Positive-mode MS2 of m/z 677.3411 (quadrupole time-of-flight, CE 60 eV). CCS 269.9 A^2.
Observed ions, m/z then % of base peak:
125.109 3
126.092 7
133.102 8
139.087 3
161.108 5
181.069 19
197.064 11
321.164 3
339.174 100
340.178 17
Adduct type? [2M+H]+. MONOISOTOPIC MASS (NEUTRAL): 338.1664. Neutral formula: C17H26N2O3S. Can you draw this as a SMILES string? CN1CCC(CNS(=O)(=O)c2ccc(C(C)(C)C)cc2)CC1=O.
